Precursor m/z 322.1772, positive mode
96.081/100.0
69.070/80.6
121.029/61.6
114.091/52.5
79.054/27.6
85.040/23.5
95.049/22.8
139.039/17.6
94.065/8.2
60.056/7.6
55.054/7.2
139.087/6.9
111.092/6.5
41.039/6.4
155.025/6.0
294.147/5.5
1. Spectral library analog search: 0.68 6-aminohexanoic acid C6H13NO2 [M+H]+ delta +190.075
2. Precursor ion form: [M+H]+
3. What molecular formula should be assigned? C16H23N3O4
4. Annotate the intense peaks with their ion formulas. 121.029 C7H5O2+; 96.081 C6H10N+; 69.070 C5H9+
5. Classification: Benzoic acids and derivatives
6. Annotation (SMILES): CCOC(=O)c1ccc(OC(=O)CCCCCN=C(N)N)cc1
7. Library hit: gabexate
8. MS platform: Orbitrap ID-X
9. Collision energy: 45% (normalized)
